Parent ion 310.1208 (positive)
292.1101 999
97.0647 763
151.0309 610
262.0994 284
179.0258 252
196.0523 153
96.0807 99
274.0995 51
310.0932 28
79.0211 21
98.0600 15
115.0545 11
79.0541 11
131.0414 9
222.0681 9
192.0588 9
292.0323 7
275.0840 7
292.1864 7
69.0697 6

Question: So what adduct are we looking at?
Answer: [M+H]+
Question: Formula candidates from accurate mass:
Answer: C8H20N7O2PS (-0.5 ppm), C16H20ClNO3 (+1.1 ppm), C13H21ClFNO4 (-2.6 ppm); 20 CHNOPSFCl formulas within 5 ppm
Question: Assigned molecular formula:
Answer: C16H20ClNO3
Question: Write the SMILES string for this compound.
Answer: O=C(NCC1(O)CCOCC1)C1(c2ccc(Cl)cc2)CC1
Question: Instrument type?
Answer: Orbitrap ID-X
Question: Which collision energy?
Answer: NCE 20
